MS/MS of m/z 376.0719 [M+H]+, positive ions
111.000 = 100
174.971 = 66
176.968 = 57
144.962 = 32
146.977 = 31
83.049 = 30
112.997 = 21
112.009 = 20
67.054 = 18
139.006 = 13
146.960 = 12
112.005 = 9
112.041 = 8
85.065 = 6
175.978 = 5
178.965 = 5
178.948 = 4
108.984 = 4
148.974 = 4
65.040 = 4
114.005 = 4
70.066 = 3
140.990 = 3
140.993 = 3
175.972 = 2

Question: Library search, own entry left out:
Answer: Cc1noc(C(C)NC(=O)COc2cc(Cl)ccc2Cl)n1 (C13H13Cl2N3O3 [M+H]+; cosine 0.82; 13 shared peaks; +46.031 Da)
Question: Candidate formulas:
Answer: C16H9N9OS (-1.2 ppm), C16H19Cl2NO5 (+1.6 ppm), C11H18FNO10S (+2.9 ppm); 150 CHNOPSFCl formulas within 10 ppm
Question: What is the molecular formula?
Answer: C16H19Cl2NO5
Question: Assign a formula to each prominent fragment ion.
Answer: 174.971 C7H5Cl2O+, 144.962 C6H3Cl2+, 111.000 C6H4Cl+
Question: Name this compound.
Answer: 3-[2-(2,5-dichlorophenoxy)-N-(oxan-4-yl)acetamido]propanoic acid
Question: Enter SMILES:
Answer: O=C(O)CCN(C(=O)COc1cc(Cl)ccc1Cl)C1CCOCC1
Question: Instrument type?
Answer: Bruker timsTOF Pro 2
Question: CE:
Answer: 60 eV
Question: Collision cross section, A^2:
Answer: 184.8
